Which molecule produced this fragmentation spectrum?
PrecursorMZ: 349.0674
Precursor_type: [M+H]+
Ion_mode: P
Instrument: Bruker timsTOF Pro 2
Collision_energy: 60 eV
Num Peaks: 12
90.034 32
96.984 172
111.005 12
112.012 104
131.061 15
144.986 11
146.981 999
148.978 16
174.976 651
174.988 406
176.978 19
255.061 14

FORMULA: C16H11ClF2N4O
GROUPS: amide, benzene ring, aryl fluoride, aryl chloride
SMILES: c1(F)cc(C(=O)Nc2ccccc2-c2nc(C)n[nH]2)c(Cl)cc1F
